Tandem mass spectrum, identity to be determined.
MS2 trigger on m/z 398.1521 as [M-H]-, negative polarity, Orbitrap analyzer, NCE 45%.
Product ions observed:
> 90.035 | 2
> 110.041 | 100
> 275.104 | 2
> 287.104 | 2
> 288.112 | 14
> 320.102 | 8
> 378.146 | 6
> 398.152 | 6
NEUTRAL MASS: 399.1608
PRECURSOR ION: C22H17FN7-
FRAGMENTS: 378.146 C22H16N7-; 288.112 C16H12N6-; 110.041 C6H5FN-
NEUTRAL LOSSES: FH (hydrogen fluoride) to 378.146
FORMULA: C22H18FN7
RDBE: 17
GROUPS: aniline nitrogen, benzene ring, pyridine, imidazole, aryl fluoride
NAME: vactosertib
SMILES: Cc1cccc(-c2[nH]c(CNc3ccccc3F)nc2-c2ccc3ncnn3c2)n1
